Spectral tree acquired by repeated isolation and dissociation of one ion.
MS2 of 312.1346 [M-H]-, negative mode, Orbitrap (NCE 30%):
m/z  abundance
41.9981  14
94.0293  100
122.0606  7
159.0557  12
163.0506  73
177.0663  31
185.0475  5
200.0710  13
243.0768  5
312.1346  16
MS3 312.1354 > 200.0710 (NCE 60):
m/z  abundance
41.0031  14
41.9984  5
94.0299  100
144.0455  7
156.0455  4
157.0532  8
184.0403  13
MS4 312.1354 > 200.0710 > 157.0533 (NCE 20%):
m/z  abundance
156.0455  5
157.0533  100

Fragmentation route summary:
C17H18N3O3- -(C5H8N2O)-> C12H10NO2- -(C2H3O)-> C10H7NO-
Which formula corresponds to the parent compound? C17H19N3O3. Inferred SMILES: COc1cccc(N2CCN(C(=O)c3cccc(=O)[nH]3)CC2)c1.
